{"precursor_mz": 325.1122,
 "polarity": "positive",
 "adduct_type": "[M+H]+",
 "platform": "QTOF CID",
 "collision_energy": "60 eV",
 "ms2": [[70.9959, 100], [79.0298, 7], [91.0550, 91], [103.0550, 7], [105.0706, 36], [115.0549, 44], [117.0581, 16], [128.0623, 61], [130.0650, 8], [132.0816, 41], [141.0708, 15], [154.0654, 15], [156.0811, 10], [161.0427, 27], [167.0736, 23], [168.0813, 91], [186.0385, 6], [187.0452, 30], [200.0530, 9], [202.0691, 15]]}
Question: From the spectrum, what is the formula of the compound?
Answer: C17H16N4OS
Question: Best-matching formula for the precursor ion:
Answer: C17H17N4OS+
Question: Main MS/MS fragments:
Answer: 187.0452 C11H9NS+; 105.0706 C8H9+; 91.0550 C7H7+
Question: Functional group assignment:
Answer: amide; benzene ring; thiazole
Question: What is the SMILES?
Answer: O=C(NCc1csc(CCc2ccccc2)n1)c1cnccn1
Question: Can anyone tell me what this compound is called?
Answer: N-{[2-(2-phenylethyl)-1,3-thiazol-4-yl]methyl}pyrazine-2-carboxamide
